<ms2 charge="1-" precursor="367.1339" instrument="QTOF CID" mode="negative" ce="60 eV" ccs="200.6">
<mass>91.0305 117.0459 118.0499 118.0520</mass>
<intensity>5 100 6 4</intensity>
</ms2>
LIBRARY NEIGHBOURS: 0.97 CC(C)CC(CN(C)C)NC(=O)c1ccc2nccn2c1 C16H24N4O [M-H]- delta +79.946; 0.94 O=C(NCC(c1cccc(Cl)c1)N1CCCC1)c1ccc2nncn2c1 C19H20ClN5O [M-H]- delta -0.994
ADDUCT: [M-H]-
FORMULA: C20H21ClN4O
FRAGMENTS: 117.0459 C7H5N2-
SMILES: O=C(NC1CCN(Cc2ccc(Cl)cc2)CC1)c1ccc2nccn2c1
